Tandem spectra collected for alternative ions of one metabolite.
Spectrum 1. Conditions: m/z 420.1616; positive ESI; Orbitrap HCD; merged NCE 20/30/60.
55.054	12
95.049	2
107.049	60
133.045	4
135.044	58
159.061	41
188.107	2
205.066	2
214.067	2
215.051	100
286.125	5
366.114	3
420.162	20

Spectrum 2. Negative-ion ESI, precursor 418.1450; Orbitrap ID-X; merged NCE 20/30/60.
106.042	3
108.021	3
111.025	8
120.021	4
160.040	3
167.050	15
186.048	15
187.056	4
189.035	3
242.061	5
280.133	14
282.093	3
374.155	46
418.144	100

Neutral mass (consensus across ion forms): 419.1543 from 420.1616 as [M+H]+; 419.1523 from 418.1450 as [M-H]-
Formula	C25H22FNO4
Fragments	from the [M-H]- precursor, 374.155 C24H21FNO2-; 280.133 C18H18NO2-; 242.061 C17H8NO-; 167.050 C12H7O-; 111.025 C6H4FO-
Smiles	O=C(O)c1ccc(CN(CC2CC2)C(=O)c2ccc(Oc3ccccc3F)cc2)cc1
